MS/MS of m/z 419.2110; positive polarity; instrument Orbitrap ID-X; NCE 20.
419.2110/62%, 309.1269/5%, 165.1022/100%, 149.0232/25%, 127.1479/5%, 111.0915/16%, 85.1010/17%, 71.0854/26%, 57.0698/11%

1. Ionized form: [M+H]+
2. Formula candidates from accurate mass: C21H30N4O3S (-0.3 ppm), C19H32FN2O5P (+1.0 ppm), C18H37ClFO5P (-3.3 ppm); 62 CHNOPSFCl formulas within 5 ppm
3. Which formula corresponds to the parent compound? C21H30N4O3S
4. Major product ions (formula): 309.1269 C15H21N2O3S+; 165.1022 C9H13N2O+; 111.0915 C6H11N2+
5. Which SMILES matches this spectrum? Cc1ccc(S(=O)(=O)N2CCN(C(=O)CCn3nc(C)c(C)c3C)CC2)cc1C
